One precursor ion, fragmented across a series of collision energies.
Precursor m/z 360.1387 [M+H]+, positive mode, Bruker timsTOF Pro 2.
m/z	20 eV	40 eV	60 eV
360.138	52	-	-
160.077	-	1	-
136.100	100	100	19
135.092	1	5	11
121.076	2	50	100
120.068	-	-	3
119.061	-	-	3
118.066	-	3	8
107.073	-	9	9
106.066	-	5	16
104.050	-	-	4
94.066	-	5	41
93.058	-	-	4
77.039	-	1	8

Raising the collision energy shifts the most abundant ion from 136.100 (C8H12N2+) to 121.076 (C7H9N2+).
Formula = C18H21N3O3S
Smiles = c1cc2c(cc1S(=O)(=O)Nc1ccccc1N(C)C)C(C)(C)C(=O)N2
